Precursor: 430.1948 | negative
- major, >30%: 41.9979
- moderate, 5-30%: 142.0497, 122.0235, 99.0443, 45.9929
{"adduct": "[M-H]-", "neutral_mass": "431.2020", "formula": "C23H27F2N3O3", "smiles": "CC(C)C(NC(=O)N1CCN(C(c2ccc(F)cc2)c2ccc(F)cc2)CC1)C(=O)O", "name": "N-({4-[bis(4-fluorophenyl)methyl]piperazin-1-yl}carbonyl)-L-valine", "instrument": "Orbitrap ID-X", "collision_energy": "60% (normalized)"}
